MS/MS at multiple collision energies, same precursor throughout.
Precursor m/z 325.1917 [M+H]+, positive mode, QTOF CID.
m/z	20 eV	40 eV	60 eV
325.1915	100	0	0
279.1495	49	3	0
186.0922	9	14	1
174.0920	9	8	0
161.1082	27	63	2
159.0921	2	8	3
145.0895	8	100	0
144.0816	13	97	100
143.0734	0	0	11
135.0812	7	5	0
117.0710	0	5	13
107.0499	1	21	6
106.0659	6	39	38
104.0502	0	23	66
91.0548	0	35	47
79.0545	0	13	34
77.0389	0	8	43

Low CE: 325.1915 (C20H25N2O2+) most intense. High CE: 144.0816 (C10H10N+) most intense.
formula	C20H24N2O2
smiles	CCOC(C(=O)NC1CCN(c2ccccc2)C1)c1ccccc1
